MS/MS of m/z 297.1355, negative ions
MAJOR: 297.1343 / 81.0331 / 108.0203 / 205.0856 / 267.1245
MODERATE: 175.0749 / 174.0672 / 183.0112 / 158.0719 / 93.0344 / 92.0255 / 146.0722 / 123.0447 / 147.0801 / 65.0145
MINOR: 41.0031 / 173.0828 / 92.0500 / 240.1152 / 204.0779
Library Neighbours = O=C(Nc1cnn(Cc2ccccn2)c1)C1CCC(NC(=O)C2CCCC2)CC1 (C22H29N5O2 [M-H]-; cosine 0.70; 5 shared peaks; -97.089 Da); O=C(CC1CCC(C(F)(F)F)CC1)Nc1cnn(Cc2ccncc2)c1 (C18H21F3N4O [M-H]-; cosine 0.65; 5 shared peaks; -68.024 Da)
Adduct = [M-H]-
Candidate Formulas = C16H18N4O2 (-0.7 ppm), C8H22N6O4S (+1.5 ppm), C13H27FO2S2 (-2.9 ppm), C11H18F4N4O (+3.7 ppm), C15H22O6 (+3.8 ppm); 16 CHNOPSFCl formulas within 5 ppm
Formula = C16H18N4O2
Fragments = 267.1245 C15H15N4O-, 205.0856 C10H11N3O2-, 175.0749 C9H9N3O-, 108.0203 C4H2N3O-, 81.0331 C3H3N3-
Groups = amide, pyridine, pyrazole
Smiles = C1CC2(CO1)CC2C(=O)Nc1cnn(Cc2ccncc2)c1
Instrument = Orbitrap ID-X, MSn scans merged into one pseudo-MS2
Collision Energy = stepped or merged NCE 20/30/40/60
